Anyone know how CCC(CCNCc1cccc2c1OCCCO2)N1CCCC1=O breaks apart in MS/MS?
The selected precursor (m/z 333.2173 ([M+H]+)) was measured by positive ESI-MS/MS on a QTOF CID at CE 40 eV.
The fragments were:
79.054;3 C6H7+,105.070;3 C8H9+,107.049;8 C7H7O+,117.070;7 C9H9+,126.092;34 C7H12NO+,135.044;39 C8H7O2+,154.123;29 C9H16NO+,163.076;100 C10H11O2+
CCS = 182.8
